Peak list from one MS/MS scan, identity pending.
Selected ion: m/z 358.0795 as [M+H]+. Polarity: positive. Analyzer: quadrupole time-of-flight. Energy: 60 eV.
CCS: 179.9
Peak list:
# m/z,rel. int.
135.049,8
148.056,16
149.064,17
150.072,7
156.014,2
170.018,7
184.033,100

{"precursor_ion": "C15H18ClFN3O2S+", "formula": "C15H17ClFN3O2S", "smiles": "CC(C)n1cnc(S(=O)(=O)N2CCCc3c(Cl)ccc(F)c32)c1", "name": "5-chloro-8-fluoro-1-{[1-(propan-2-yl)-1H-imidazol-4-yl]sulfonyl}-1,2,3,4-tetrahydroquinoline"}
